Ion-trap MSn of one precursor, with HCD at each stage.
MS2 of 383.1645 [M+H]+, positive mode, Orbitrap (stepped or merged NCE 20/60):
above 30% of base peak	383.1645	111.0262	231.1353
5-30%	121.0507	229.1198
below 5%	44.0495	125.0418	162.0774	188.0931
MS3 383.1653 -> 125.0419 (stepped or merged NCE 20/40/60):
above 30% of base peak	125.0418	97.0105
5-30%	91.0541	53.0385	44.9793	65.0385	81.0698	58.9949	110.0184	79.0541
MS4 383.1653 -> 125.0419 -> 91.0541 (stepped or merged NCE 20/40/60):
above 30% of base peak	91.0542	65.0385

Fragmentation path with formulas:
C19H23N6OS+ -(C12H14N6O)-> C7H9S+ -(H2S)-> C7H7+
formula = C19H22N6OS
smiles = Cc1ccsc1CCC(=O)N1CC2CN(c3ccc4nncn4n3)CC2C1
